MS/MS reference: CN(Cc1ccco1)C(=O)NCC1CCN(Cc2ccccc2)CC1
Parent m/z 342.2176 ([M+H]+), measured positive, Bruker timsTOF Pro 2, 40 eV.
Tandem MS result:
81.0343 [247]
91.0550 [999]
96.0822 [31]
139.0877 [57]
186.1285 [25]
188.1439 [78]
231.1499 [300]
Collision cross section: 181.1
